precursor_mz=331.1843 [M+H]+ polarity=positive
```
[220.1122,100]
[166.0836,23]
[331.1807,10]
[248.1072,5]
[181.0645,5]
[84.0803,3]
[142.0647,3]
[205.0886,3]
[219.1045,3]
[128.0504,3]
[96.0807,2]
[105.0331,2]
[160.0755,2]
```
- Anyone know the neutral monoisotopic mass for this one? 330.1766
- Provide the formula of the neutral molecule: C19H26N2OS
- Proposed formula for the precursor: C19H27N2OS+
- Identify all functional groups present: thioether, benzene ring, pyrimidine
- SMILES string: Cc1ccc(CSc2nc(=O)c(CCC(C)C)c(C)[nH]2)c(C)c1
- MS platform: Orbitrap ID-X
- Which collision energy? NCE 60%
